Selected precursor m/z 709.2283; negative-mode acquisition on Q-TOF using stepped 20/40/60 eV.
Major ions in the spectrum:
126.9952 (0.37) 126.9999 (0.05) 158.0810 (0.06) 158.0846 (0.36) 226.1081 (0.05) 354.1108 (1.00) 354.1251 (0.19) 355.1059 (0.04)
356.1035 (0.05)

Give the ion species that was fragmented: [2M-H]-. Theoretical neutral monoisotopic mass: 355.1187. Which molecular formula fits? C17H22ClNO5. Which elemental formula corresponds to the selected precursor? C34H43Cl2N2O10-. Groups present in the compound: carboxylic acid; amide; benzene ring; aryl chloride. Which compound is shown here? 2-[4-(2-chlorophenoxy)-N-(oxan-4-yl)butanamido]acetic acid. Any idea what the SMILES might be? O=C(O)CN(C(=O)CCCOc1ccccc1Cl)C1CCOCC1.
